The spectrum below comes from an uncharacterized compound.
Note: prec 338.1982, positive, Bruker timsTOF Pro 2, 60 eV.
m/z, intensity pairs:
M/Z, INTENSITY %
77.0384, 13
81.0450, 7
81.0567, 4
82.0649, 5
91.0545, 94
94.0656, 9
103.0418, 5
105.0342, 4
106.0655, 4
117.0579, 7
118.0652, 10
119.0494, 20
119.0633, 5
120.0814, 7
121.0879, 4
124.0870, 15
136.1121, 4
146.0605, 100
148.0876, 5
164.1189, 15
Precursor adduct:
[M+H]+
Neutral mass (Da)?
337.1903
Any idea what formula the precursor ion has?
C19H24N5O+
Main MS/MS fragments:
164.1189 C9H14N3+; 146.0605 C9H8NO+; 124.0870 C6H10N3+; 119.0494 C8H7O+; 91.0545 C7H7+
Peak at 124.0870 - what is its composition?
C6H10N3+
Precursor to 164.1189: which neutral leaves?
C10H10N2O
Indicative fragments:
91.0545 = benzyl/tropylium, 77.0384 = phenyl
Neutral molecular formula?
C19H23N5O
Unsaturation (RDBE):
11
List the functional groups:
methoxy, tertiary amine, nitrile, benzene ring, pyrrolidine
In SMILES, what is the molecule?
COc1ccc(CN2CCCC2c2ccc(N(C)C)nn2)cc1C#N
Any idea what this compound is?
5-({2-[6-(dimethylamino)pyridazin-3-yl]pyrrolidin-1-yl}methyl)-2-methoxybenzonitrile
